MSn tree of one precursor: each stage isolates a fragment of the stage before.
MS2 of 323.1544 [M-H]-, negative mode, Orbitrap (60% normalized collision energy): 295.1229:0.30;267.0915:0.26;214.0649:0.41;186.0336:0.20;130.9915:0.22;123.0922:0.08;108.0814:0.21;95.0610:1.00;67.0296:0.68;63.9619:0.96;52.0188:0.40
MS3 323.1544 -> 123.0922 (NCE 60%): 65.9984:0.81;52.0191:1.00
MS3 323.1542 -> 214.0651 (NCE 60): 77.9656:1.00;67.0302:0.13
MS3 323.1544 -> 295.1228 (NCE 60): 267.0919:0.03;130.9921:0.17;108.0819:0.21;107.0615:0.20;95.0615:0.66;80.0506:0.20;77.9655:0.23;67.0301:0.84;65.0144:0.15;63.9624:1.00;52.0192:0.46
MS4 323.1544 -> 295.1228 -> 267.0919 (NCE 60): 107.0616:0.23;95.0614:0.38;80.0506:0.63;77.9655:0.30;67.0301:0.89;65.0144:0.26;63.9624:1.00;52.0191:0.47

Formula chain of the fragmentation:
C15H23N4O2S- -(C8H12N2O2S)-> C7H11N2-
C15H23N4O2S- -(C7H11N)-> C8H12N3O2S-
C15H23N4O2S- -(C2H4)-> C13H19N4O2S- -(C2H4)-> C11H15N4O2S-
Chemical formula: C15H24N4O2S. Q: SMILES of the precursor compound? O=S(=O)(NC1CCNC12CCC2)c1ccnn1CC1CCC1.
